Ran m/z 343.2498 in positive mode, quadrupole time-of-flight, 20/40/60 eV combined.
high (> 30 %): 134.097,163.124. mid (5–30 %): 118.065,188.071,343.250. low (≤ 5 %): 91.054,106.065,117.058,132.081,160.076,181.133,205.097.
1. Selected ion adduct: [M+H]+
2. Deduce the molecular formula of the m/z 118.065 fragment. C8H8N+
3. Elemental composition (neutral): C20H30N4O
4. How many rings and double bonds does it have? 8
5. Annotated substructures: secondary amine; pyridine; pyrazole
6. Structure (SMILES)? n1(CC)cc(C2OCCCC2CNC(C)c2ncccc2CC)cn1
7. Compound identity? {[(2R,3S)-2-(1-ethyl-1H-pyrazol-4-yl)oxan-3-yl]methyl}[1-(3-ethylpyridin-2-yl)ethyl]amine
